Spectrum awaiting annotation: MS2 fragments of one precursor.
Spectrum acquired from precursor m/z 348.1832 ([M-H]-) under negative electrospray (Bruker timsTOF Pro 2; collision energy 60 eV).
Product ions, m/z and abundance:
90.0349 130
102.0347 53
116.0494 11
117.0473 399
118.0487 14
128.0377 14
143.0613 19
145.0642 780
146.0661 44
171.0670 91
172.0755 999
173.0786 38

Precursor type [M-H]-; M(neutral) = 348.1832 + 1.0073 = 349.1905 Da.
Mass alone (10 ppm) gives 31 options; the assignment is C20H23N5O, error +0.6 ppm, RDBE 12.
Here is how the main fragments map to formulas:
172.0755 C11H10NO-, loss of C9H12N4
171.0670 C9H7N4-, loss of C11H15NO
145.0642 C10H9O-, loss of C10H13N5
117.0473 C7H5N2-, loss of C13H17N3O
102.0347 C7H4N-, loss of C13H18N4O
90.0349 C6H4N-, loss of C14H18N4O
Annotated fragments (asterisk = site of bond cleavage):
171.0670 *Nc1cccc(-c2n[nH]c(C)n2)c1
90.0349 *Nc1cccc(*)c1
Conclusion: 3-(5-methyl-1H-1,2,4-triazol-3-yl)-N-{[2-(morpholin-4-yl)phenyl]methyl}aniline, C20H23N5O, Cc1nc(-c2cccc(NCc3ccccc3N3CCOCC3)c2)n[nH]1.
